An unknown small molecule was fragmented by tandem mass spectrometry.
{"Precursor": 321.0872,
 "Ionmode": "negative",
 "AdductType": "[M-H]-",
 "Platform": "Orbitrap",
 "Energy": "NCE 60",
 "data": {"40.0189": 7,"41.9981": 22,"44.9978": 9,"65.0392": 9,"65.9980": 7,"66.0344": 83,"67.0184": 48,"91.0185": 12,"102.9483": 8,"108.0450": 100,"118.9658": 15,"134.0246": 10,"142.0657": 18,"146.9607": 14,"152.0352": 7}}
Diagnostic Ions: 41.9981 = cyanate
Formula: C18H14N2O4
Name: FzM1.8
Smiles: O=C(Nc1cc(O)cc(C(=O)O)c1)Nc1ccc2ccccc2c1
